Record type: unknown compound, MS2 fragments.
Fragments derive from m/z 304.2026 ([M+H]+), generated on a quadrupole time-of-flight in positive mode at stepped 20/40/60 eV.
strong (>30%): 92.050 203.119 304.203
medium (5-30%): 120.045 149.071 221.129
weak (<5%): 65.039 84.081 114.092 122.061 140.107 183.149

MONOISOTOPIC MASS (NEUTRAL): 303.1947. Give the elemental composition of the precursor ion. C17H26N3O2+. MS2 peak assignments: 203.119 C12H15N2O+; 120.045 C7H6NO+; 92.050 C6H6N+. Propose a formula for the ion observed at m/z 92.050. C6H6N+. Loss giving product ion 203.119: C5H11NO. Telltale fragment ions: 84.081 = tetrahydropyridinium (piperidine type). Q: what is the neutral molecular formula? C17H25N3O2. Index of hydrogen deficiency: 7. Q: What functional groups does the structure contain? amide; tertiary amine; pyridine; piperidine; morpholine. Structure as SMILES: Cc1cccc(C(=O)N2CCC(N3CCOC(C)C3)CC2)n1.
